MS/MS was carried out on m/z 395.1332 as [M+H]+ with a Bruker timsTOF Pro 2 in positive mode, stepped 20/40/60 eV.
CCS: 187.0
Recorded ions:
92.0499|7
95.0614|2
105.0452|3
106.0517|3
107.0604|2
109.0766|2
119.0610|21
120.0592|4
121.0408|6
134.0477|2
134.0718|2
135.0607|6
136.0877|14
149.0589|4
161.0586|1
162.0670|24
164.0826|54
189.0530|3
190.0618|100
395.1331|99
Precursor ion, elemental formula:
C18H18F3N4O3+
Which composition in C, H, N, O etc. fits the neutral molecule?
C18H17F3N4O3
SMILES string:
Cn1nc(-c2ccco2)cc1NC(=O)NCc1cccc(OCC(F)(F)F)c1
